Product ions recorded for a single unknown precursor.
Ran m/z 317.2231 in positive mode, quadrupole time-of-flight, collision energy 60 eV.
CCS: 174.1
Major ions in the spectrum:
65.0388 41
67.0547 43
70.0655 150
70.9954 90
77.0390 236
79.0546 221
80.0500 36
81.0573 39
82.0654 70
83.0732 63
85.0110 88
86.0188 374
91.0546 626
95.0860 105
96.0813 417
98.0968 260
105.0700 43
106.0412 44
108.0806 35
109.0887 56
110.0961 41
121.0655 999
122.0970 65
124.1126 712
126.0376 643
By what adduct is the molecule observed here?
[M+H]+
Determine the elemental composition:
C19H28N2O2
2D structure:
N1(C(=O)Cc2cccc(OC)c2)CCCC1C1CCCN1CC
Which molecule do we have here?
1-{1'-ethyl-[2,2'-bipyrrolidin]-1-yl}-2-(3-methoxyphenyl)ethan-1-one
